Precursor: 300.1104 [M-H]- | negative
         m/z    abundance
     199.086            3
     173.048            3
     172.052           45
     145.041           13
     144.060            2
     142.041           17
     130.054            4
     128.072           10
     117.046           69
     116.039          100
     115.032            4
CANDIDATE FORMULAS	C14H15N5O3 (+0.6 ppm), C10H19F3N3O2P (+3.2 ppm), C9H24ClN5S2 (+5.0 ppm), C13H20ClN3O3 (-5.5 ppm); 32 CHNOPSFCl formulas within 10 ppm
FORMULA	C14H15N5O3
FRAGMENTS	173.048 C8H5N4O-; 128.072 C6H10NO2-
SMILES	CC1(C(=O)O)CCN(C(=O)c2ccc(-n3cnnn3)cc2)C1
INSTRUMENT	Bruker timsTOF Pro 2
COLLISION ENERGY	60 eV
CCS	177.5
